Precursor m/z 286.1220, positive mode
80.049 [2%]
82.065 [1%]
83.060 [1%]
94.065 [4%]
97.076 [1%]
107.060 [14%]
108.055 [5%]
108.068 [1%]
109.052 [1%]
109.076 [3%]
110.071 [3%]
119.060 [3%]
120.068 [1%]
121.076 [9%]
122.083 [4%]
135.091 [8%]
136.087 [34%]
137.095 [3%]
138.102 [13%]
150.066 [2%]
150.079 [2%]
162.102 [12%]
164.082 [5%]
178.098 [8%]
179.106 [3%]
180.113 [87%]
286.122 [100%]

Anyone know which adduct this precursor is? [M+H]+. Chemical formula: C12H19N3O3S. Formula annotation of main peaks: 180.113 C9H14N3O+; 136.087 C7H10N3+; 107.060 C6H7N2+. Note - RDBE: 5. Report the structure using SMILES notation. CC(C)S(=O)(=O)CC(=O)Nc1c2c(nn1C)CCC2. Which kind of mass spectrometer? Orbitrap ID-X. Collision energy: NCE 20/30/45/60 merged.
